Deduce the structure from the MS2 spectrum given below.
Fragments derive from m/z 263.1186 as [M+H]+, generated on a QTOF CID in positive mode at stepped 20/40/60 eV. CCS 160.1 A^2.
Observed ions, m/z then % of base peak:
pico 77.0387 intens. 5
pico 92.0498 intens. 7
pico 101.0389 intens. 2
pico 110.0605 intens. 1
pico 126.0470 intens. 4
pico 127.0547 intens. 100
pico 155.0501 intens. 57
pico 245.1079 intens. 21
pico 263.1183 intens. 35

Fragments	245.1079 C17H13N2+; 155.0501 C11H7O+; 127.0547 C10H7+; 126.0470 C10H6+; 92.0498 C6H6N+; 77.0387 C6H5+
Diagnostic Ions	77.0387 = phenyl
Formula	C17H14N2O
Groups	amide; benzene ring; pyridine
Smiles	c1cc(C(=O)Nc2ncccc2C)cc2ccccc12
